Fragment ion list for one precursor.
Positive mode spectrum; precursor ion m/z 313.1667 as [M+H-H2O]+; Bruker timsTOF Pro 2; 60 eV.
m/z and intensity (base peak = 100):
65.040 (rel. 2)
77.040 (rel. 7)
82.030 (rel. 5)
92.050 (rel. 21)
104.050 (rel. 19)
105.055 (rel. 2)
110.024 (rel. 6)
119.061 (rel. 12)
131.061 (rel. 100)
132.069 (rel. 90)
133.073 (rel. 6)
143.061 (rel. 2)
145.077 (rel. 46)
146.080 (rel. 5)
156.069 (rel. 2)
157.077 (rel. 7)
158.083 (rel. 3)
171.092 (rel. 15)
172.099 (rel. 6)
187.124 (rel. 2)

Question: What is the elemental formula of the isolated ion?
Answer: C17H21N4O2+
Question: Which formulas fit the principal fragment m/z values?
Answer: 145.077 C9H9N2+; 132.069 C8H8N2+; 131.061 C8H7N2+
Question: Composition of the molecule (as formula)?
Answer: C17H22N4O3
Question: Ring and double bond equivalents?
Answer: 9
Question: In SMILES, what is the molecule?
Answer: o1nc(C(=O)N2CCCC2c2c(C)nn(C)c2OC)cc1C1CC1
